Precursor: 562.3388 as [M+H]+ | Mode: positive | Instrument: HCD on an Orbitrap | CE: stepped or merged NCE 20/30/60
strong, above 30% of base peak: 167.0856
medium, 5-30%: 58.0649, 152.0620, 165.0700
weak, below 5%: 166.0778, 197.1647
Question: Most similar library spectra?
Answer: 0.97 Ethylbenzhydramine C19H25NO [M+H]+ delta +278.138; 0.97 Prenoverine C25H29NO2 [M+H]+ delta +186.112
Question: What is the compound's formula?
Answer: C32H43N5O4
Question: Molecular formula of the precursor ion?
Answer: C32H44N5O4+
Question: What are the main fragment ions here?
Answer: 167.0856 C13H11+; 166.0778 C13H10+; 165.0700 C13H9+; 58.0649 C3H8N+
Question: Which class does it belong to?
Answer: Carboxylic acids and derivatives / Amino acids, peptides, and analogues
Question: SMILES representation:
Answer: CNC(C)C(=O)NC1CN(C(=O)CC(C)C)CCC2CCC(C(=O)NC(c3ccccc3)c3ccccc3)N2C1=O
